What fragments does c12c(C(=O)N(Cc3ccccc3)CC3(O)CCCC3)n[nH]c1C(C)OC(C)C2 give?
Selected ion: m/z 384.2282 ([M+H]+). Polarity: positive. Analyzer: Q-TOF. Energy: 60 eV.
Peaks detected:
91.0544 (100, C7H7+), 135.0559 (57, C7H7N2O+), 179.0823 (25, C9H11N2O2+), 129.0703 (7), 67.0178 (5), 77.0383 (4, C6H5+)
Collision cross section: 198.4
